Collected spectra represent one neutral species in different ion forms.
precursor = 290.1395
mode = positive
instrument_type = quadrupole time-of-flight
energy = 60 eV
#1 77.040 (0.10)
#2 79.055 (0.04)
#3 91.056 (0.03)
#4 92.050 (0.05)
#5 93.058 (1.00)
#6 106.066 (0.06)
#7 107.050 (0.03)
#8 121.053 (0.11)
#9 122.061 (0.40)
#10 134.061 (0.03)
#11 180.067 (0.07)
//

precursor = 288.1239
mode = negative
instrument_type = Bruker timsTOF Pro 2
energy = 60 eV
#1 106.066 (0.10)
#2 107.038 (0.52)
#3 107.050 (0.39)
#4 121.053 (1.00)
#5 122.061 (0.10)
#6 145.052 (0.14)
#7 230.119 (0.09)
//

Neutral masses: 289.1322 from 290.1395 as [M+H]+, 289.1312 from 288.1239 as [M-H]-.
{"formula": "C16H19NO4", "fragments": "from the [M-H]- precursor, 230.119 C14H16NO2-, 122.061 C7H8NO-, 107.050 C7H7O-, 107.038 C6H5NO-, 106.066 C7H8N-", "smiles": "Cc1cc(OCC(=O)O)ccc1NC(=O)CC1C=CCC1"}
